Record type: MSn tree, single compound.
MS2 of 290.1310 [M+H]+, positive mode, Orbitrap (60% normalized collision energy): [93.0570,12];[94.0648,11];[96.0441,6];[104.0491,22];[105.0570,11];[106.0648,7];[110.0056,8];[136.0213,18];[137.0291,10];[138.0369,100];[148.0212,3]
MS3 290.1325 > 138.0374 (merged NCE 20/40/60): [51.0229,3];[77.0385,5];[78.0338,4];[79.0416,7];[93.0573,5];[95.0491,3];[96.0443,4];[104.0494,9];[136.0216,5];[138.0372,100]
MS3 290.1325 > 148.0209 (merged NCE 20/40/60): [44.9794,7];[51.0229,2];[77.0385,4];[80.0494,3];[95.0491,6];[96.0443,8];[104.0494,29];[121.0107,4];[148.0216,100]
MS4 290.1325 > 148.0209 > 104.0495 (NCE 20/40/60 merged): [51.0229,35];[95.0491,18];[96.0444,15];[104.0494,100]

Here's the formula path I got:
C15H20N3OS+ -(C8H12N2O)-> C7H8NS+
C15H20N3OS+ -(C7H14N2O)-> C8H6NS+ -(CS)-> C7H6N+
FORMULA	C15H19N3OS
SMILES	CCSc1cccnc1C(=O)N1CCC(C)(C#N)CC1
